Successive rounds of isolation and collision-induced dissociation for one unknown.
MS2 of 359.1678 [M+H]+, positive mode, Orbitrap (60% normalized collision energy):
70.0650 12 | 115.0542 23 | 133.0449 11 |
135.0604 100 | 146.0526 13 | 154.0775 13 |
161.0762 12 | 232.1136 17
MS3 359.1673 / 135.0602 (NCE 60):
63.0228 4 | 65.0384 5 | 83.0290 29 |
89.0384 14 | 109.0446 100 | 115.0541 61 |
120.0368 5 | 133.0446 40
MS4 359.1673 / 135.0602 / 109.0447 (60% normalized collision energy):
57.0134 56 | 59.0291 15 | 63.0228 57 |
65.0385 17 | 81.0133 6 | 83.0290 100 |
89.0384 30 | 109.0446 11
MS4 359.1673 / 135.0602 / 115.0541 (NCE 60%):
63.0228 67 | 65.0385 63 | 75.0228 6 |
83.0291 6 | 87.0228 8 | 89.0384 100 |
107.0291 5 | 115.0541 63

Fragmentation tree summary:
C19H21F2N4O+, minus C10H13FN4O gives C9H8F+, minus C2H2 gives C7H6F+
C19H21F2N4O+, minus C10H13FN4O gives C9H8F+, minus FH gives C9H7+
1. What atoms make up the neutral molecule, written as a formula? C19H20F2N4O
2. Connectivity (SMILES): Cc1ncnc(N2CCN(C(=O)C3(c4ccc(F)cc4)CC3)CC2)c1F
